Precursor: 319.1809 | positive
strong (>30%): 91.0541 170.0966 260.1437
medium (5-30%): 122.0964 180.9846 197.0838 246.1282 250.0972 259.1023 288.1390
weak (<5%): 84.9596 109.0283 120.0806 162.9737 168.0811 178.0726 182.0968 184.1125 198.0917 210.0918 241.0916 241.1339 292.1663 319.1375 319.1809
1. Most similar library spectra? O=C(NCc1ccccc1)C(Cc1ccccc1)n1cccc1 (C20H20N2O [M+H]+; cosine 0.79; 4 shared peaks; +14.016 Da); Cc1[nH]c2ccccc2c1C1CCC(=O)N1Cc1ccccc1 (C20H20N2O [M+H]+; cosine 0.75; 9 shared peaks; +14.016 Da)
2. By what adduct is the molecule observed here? [M+H]+
3. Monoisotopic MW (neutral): 318.1732
4. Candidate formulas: C15H27ClF4 (-0.4 ppm), C21H22N2O (+1.3 ppm), C10H25ClF2N6O (-3.2 ppm), C11H23FN8S (-4.5 ppm); 13 CHNOPSFCl formulas within 5 ppm
5. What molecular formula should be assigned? C21H22N2O
6. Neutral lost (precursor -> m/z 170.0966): C9H11NO
7. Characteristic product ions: 91.0541 = benzyl/tropylium
8. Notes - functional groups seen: amide, benzene ring
9. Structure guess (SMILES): c1cc(C)ccc1-n1cccc1CC(=O)N(C)Cc1ccccc1
10. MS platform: Orbitrap ID-X
11. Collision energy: 30% (normalized)
